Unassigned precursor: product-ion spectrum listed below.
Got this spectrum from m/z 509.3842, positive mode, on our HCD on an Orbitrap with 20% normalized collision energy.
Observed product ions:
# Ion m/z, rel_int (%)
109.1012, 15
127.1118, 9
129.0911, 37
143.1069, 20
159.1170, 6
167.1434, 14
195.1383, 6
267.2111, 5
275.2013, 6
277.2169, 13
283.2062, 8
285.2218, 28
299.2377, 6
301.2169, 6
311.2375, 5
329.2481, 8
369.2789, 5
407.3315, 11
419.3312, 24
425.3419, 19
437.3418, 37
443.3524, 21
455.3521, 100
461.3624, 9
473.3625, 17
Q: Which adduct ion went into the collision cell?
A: [M+H]+
Q: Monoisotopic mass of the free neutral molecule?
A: 508.3764
Q: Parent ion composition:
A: C30H53O6+
Q: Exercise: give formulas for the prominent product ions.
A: 455.3521 C30H47O3+, 437.3418 C30H45O2+, 129.0911 C7H13O2+
Q: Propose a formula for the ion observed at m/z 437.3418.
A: C30H45O2+
Q: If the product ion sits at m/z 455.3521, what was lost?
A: H6O3
Q: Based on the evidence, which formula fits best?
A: C30H52O6
Q: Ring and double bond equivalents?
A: 5
Q: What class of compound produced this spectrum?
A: Lipids and lipid-like molecules > Prenol lipids > Triterpenoids
Q: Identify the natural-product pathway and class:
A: Terpenoids; Triterpenoids
Q: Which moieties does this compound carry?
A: alcohol, steroid-type tetracycle
Q: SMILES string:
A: CC(C)(O)C(O)CCC(CO)C1CCC2(C)C3=C(CC(O)C12C)C1(C)CC(O)C(O)C(C)(C)C1CC3
Q: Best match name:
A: Fasciculol C
